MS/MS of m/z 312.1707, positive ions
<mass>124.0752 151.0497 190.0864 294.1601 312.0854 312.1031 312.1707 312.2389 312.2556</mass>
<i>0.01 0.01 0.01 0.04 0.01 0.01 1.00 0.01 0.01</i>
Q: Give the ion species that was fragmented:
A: [M+H]+
Q: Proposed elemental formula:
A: C18H21N3O2
Q: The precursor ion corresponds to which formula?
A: C18H22N3O2+
Q: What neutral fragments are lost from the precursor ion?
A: H2O (water) to 294.1601
Q: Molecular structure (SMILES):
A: Cc1cc(C)nc(NC(=O)c2ccc(C(=O)NC(C)C)cc2)c1
Q: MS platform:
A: Orbitrap ID-X
Q: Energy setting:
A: NCE 15
